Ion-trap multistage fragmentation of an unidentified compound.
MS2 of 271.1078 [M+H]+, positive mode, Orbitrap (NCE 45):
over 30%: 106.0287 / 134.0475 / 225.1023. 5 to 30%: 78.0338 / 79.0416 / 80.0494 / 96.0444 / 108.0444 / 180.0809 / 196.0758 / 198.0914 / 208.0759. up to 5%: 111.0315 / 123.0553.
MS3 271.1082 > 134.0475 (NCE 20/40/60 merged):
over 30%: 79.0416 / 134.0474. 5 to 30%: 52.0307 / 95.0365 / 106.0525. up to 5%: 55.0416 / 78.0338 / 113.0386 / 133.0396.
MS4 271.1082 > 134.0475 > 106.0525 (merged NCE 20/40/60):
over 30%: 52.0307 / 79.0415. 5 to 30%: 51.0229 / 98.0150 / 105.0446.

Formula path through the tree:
C15H15N2O3+ -(C8H9O2)-> C7H6N2O+ -(CO)-> C6H6N2+
formula	C15H14N2O3
smiles	c1ccccc1CC(NC(=O)c1cccnc1)C(=O)O
